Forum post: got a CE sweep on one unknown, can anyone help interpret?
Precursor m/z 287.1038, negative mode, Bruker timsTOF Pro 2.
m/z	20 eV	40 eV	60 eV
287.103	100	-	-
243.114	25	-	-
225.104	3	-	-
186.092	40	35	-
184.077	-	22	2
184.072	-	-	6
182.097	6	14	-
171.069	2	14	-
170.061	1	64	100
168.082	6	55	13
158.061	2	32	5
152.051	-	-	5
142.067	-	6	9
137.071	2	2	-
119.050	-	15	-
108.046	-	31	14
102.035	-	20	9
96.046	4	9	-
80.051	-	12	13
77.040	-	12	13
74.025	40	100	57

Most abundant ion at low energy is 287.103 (C15H15N2O4-); at high energy it is 170.061 (C11H8NO-).
Give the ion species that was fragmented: [M-H]-
Main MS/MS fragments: 243.114 C14H15N2O2-, 186.092 C12H12NO-, 184.077 C12H10NO-, 171.069 C11H9NO-, 170.061 C11H8NO-, 168.082 C12H10N-, 158.061 C10H8NO-, 108.046 C6H6NO-
Determine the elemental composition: C15H16N2O4
Name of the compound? 2-[3-(4-methyl-5-phenyl-1,3-oxazol-2-yl)propanamido]acetic acid
What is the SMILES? c1(CCC(=O)NCC(=O)O)nc(C)c(-c2ccccc2)o1
